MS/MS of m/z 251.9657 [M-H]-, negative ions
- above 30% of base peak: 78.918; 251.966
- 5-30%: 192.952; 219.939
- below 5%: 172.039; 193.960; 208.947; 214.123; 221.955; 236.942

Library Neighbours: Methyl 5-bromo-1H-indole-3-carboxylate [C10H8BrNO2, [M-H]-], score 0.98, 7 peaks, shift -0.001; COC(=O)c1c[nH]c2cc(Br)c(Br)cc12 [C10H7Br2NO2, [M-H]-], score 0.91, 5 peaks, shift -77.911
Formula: C10H8BrNO2
Diagnostic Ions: 78.918 = bromide
Class: Organoheterocyclic compounds / Indoles and derivatives
Np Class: Alkaloids / Tryptophan alkaloids / Simple indole alkaloids
Name: Methyl 6-bromo-1H-indole-3-carboxylate
Smiles: COC(=O)c1c[nH]c2cc(Br)ccc12
Instrument: Orbitrap ID-X
Collision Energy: NCE 45
